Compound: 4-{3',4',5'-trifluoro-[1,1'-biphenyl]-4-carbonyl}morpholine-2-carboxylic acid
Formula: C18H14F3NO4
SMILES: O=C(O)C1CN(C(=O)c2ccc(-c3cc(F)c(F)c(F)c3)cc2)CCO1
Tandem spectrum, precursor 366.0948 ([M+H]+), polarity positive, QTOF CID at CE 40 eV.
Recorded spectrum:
STRONG (> 30 %) at m/z 207.0418 [C12H6F3+], 235.0368 [C13H6F3O+].
MEDIUM (5–30 %) at m/z 206.0339 [C12H5F3+].
WEAK (≤ 5 %) at m/z 187.0351 [C12H5F2+].
